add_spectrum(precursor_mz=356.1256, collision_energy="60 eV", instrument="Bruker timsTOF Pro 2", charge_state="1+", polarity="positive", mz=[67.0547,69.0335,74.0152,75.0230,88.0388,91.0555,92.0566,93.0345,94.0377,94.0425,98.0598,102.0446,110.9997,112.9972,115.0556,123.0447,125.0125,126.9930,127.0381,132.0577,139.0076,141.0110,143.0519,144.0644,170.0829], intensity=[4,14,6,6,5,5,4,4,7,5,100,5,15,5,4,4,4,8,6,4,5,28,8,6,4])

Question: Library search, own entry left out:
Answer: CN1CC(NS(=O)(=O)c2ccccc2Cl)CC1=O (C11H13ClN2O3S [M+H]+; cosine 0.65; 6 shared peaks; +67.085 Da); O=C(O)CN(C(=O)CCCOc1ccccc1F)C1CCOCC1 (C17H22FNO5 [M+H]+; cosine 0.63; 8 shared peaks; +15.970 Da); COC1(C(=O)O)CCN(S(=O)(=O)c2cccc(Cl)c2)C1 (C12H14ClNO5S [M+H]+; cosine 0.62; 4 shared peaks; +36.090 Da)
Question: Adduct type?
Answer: [M+H]+
Question: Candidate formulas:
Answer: C17H22ClNO5 (-0.9 ppm), C11H19F6N3OS (+8.5 ppm), C12H19F6NO4 (-9.9 ppm); 84 CHNOPSFCl formulas within 10 ppm
Question: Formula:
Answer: C17H22ClNO5
Question: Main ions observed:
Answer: 141.0110 C7H6ClO+, 126.9930 C6H4ClO+, 110.9997 C6H4Cl+, 98.0598 C5H8NO+, 69.0335 C4H5O+
Question: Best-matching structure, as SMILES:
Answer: O=C(O)CN(C(=O)CCCOc1ccccc1Cl)C1CCOCC1
